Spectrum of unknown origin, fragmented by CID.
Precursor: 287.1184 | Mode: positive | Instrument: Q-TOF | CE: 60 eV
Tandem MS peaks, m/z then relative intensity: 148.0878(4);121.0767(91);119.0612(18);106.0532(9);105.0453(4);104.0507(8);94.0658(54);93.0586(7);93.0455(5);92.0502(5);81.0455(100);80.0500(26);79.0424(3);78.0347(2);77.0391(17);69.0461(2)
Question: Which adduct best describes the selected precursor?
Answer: [M+H]+
Question: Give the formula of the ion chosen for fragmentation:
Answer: C11H19N4O3S+
Question: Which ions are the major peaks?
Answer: 121.0767 C7H9N2+; 119.0612 C7H7N2+; 94.0658 C6H8N+; 81.0455 C4H5N2+; 80.0500 C5H6N+
Question: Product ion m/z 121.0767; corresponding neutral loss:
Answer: C4H10N2O3S
Question: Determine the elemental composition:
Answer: C11H18N4O3S
Question: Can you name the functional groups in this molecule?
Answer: amide, sulfonamide, pyrrolidine, pyrazole
Question: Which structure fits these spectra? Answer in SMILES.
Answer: CCS(=O)(=O)NCC(=O)N1CCCC1c1ccn[nH]1
